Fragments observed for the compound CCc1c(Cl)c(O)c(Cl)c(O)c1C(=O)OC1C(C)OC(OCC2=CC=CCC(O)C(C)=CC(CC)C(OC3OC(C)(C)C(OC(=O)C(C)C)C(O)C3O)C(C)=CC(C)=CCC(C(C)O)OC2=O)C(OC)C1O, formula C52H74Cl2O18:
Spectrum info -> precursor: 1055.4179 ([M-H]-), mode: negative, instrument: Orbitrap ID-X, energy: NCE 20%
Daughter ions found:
- > 30 %: 230.9614 [C9H5Cl2O3-] / 248.9719 [C9H7Cl2O4-] / 409.0456 [C16H19Cl2O8-]
